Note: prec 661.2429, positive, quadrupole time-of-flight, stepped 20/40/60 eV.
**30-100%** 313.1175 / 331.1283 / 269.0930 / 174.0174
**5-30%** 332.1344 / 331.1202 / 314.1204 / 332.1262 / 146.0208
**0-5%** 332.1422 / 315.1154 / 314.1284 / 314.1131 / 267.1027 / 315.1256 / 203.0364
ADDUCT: [2M+H]+
NEUTRAL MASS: 330.1191
FORMULA: C15H17F3N2O3
SMILES: O=C(O)CCC1CCCN(C(=O)c2ncccc2C(F)(F)F)C1
